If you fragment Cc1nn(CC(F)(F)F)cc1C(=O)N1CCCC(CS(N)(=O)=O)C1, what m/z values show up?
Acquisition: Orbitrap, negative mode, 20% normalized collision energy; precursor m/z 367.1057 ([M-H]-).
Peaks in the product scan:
| m/z | rel. int. |
|---|---|
| 61.9879 | 31 |
| 243.1246 | 5 |
| 276.0769 | 4 |
| 304.0836 | 27 |
| 307.0867 | 2 |
| 327.0931 | 100 |
| 347.0993 | 46 |
| 367.1053 | 25 |
